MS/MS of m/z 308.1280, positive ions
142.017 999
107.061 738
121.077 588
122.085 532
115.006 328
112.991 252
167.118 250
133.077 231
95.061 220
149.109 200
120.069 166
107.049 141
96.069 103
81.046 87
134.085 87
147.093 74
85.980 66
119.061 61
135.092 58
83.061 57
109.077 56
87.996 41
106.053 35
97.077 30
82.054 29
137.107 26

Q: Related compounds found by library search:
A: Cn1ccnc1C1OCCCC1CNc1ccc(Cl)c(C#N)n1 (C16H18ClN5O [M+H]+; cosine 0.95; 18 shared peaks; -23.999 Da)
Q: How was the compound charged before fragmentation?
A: [M+H]+
Q: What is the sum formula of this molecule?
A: C14H18ClN5O
Q: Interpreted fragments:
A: 142.017 C5H5ClN3+, 121.077 C7H9N2+, 107.061 C6H7N2+
Q: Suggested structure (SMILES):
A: c1(C2OCCCC2CNc2ncc(Cl)cn2)nccn1C
Q: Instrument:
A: Bruker timsTOF Pro 2
Q: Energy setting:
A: 60 eV
Q: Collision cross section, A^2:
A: 167.8
